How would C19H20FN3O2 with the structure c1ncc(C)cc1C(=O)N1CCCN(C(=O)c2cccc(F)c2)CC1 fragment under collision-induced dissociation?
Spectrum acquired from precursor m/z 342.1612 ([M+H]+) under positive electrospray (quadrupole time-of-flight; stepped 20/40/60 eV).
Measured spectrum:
over 30%: 92.050, 120.045, 123.025, 342.162. 5 to 30%: 95.030. up to 5%: 65.039, 75.024.
